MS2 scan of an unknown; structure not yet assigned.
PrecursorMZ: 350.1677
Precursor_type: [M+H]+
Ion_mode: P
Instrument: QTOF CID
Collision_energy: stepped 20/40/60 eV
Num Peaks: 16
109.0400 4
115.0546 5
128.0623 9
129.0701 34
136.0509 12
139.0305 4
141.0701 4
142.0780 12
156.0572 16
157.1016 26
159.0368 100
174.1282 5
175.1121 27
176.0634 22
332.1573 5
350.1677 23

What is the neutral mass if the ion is [M+H]+? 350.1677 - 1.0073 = 349.1604 Da.
Note: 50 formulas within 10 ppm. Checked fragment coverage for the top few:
C18H21F2N3O2 +0.7 ppm, 100%
C19H25FNO2P -0.8 ppm, 94%
C11H18F3N9O +5.1 ppm, 86%
Fragments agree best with C18H21F2N3O2, which has 9 rings plus double bonds and a +0.7 ppm error.
Top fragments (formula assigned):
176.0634 C6H8F2N3O+, loss of C12H14O
175.1121 C12H15O+, loss of C6H7F2N3O
159.0368 C6H5F2N2O+, loss of C12H17NO
157.1016 C12H13+, loss of C6H9F2N3O2
156.0572 C6H7FN3O+, loss of C12H15FO
142.0780 C6H9FN3+, loss of C12H13FO2
129.0701 C10H9+, loss of C8H13F2N3O2
These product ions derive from CCC1(CNC(=O)c2cnn(C)c2C(F)F)OCCc2ccccc21, molecular formula C18H21F2N3O2.
